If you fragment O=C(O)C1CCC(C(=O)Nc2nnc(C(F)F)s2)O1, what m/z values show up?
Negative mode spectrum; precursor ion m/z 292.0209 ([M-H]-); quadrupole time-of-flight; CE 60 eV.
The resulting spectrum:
129.988 (100) = C3HFN3S-
81.975 (93)
139.051 (88)
97.004 (81)
74.970 (63)
149.993 (56) = C3H2F2N3S-
72.985 (48)
121.041 (24)
111.021 (23)
95.025 (22)
109.988 (14)
165.032 (12)
CCS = 166.4
